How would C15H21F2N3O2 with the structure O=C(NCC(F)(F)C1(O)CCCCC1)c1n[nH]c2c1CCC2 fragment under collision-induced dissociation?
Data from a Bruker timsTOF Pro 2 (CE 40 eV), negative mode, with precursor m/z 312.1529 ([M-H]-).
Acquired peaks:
65.999:0.05 107.061:0.31 118.066:0.06
120.082:0.59 146.037:0.28 150.067:0.09
174.068:1.00 194.073:0.05 226.098:0.20
254.130:0.36 272.140:0.05 274.136:0.10
Ion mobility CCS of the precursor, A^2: 173.3
